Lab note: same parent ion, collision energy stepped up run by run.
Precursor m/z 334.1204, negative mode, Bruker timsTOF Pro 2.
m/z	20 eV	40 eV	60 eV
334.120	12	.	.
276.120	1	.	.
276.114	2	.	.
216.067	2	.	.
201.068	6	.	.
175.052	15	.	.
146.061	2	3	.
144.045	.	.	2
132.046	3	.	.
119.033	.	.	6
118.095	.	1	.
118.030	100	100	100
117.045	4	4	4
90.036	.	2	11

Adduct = [M-H]-
Formula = C19H17N3O3
Smiles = N#Cc1ccccc1OCC(=O)NCC1CC(=O)Nc2ccccc21
Name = 2-(2-cyanophenoxy)-N-[(2-oxo-1,2,3,4-tetrahydroquinolin-4-yl)methyl]acetamide
